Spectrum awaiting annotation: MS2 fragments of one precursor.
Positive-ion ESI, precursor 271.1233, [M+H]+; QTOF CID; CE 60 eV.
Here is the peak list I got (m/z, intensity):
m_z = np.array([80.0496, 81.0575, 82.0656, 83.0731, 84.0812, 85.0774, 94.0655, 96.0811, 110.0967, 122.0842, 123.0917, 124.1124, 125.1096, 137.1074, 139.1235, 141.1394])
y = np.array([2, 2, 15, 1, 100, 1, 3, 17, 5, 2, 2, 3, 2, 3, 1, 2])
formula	C11H18N4O2S
smiles	CC1CN2CCCC2CN1S(=O)(=O)c1ncc[nH]1
